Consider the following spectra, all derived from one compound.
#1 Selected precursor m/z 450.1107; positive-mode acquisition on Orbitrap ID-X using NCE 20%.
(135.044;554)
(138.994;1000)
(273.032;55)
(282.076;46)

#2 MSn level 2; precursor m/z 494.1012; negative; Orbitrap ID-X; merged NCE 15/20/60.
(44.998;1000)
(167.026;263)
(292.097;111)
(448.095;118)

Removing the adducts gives 449.1034 from 450.1107 as [M+H]+, 449.1030 from 494.1012 as [M+HCOO]-.
Question: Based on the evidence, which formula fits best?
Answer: C25H20ClNO5
Question: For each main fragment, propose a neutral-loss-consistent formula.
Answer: from the [M+HCOO]- precursor, 448.095 C25H19ClNO5-, 292.097 C18H14NO3-, 44.998 CHO2-
Question: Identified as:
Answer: 1-(1,3-benzodioxol-5-ylmethyl)-3-[2-(4-chlorophenyl)-1-methyl-2-oxoethyl]-3-hydroxy-1,3-dihydro-2H-indol-2-one
Question: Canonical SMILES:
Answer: CC(C(=O)c1ccc(Cl)cc1)C1(O)C(=O)N(Cc2ccc3c(c2)OCO3)c2ccccc21
